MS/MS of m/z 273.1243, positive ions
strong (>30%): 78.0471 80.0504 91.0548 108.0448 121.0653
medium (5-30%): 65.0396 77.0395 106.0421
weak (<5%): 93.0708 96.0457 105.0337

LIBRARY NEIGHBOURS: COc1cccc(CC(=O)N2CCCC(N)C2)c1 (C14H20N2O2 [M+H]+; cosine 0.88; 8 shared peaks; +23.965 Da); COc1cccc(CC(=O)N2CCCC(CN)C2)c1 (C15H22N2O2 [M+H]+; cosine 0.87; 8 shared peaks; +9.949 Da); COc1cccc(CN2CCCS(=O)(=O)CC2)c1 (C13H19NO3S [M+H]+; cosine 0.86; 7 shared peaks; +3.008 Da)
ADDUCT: [M+H]+
FORMULA: C15H16N2O3
PRECURSOR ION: C15H17N2O3+
FRAGMENTS: 121.0653 C8H9O+; 108.0448 C6H6NO+; 106.0421 C7H6O+; 91.0548 C7H7+; 80.0504 C5H6N+; 78.0471 C6H6+; 77.0395 C6H5+; 65.0396 C5H5+
SMILES: COc1cccc(CC(=O)NCc2ncccc2O)c1
NAME: N-[(3-hydroxypyridin-2-yl)methyl]-2-(3-methoxyphenyl)acetamide
INSTRUMENT: Bruker timsTOF Pro 2
COLLISION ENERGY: 60 eV
CCS: 166.9
